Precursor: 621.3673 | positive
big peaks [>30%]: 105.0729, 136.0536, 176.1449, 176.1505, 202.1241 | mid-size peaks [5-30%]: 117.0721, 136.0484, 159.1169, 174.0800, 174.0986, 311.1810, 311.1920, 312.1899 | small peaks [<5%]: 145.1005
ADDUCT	[2M+H]+
NEUTRAL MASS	310.1794
FORMULA	C18H22N4O
FRAGMENTS	202.1241 C13H16NO+, 176.1449 C12H18N+, 117.0721 C9H9+
SMILES	Cc1ccccc1C1CCN(C(=O)Nc2ccnnc2C)CC1
INSTRUMENT	Bruker timsTOF Pro 2
COLLISION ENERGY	60 eV
CCS	291.4
